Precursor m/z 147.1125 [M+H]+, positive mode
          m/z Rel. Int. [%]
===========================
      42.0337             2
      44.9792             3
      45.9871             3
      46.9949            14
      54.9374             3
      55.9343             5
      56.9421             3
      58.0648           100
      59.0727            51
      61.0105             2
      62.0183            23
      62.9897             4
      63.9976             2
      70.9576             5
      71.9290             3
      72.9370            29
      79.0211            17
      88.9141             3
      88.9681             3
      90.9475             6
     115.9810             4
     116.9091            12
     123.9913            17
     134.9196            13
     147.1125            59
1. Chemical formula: C6H15N2O2+
2. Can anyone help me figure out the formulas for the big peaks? 59.0727 C3H9N+; 58.0648 C3H8N+
3. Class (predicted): Amino acids, peptides, and analogues
4. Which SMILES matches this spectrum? C(=O)(O)CCN[N+](C)(C)C
5. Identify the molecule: Mildronate
6. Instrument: Orbitrap ID-X, MSn scans merged into one pseudo-MS2
7. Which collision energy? NCE 20/30/40/60 merged
